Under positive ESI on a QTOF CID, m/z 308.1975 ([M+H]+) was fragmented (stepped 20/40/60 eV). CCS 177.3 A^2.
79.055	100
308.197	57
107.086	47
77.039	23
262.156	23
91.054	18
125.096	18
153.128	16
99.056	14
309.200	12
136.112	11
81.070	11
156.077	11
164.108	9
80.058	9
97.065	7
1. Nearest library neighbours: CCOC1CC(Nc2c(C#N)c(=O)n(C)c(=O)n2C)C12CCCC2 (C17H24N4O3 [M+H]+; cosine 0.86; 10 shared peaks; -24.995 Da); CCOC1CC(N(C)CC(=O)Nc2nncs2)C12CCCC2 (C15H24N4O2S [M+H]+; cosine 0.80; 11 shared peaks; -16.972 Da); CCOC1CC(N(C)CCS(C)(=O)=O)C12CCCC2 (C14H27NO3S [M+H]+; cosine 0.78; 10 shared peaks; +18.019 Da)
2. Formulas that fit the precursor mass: C16H25N3O3 (+2.1 ppm), C14H22FN7 (-6.0 ppm), C13H29N3O3S (-8.9 ppm), C11H23F2N7O (-9.7 ppm); 14 CHNOPSFCl formulas within 10 ppm
3. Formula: C16H25N3O3
4. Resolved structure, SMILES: CCOC1CC(NCC(=O)Nc2cc(C)on2)C12CCCC2
